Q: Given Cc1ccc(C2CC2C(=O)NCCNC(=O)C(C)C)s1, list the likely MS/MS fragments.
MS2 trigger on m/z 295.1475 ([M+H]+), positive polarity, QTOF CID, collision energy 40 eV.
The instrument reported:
high (above 30% of base peak): 114.092 [C6H12NO+], 137.043 [C8H9S+], 208.080 [C11H14NOS+] | mid (5-30%): 97.011 [C5H5S+], 103.055, 110.061 [C6H8NO+], 127.087 [C6H11N2O+], 131.050, 132.058, 147.027 [C9H7S+], 150.014 [C8H6OS+], 165.038 [C9H9OS+], 207.095 [C11H15N2S+] | low (below 5%): 122.020 [C7H6S+], 164.054 [C9H10NS+]
